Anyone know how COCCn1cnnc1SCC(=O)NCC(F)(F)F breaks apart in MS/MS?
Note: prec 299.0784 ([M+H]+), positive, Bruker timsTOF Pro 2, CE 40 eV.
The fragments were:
peaks <- data.frame(mz = c(80.031, 84.045, 86.006, 92.031, 100.037, 112.038, 114.013, 118.033, 126.066, 128.028, 140.032, 142.007, 142.044, 172.004, 172.055, 200.050),
  intensity = c(0.05, 0.06, 0.27, 0.05, 0.12, 0.10, 0.56, 0.99, 0.18, 0.22, 0.13, 0.31, 0.14, 0.11, 0.96, 1.00))
CCS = 160.3
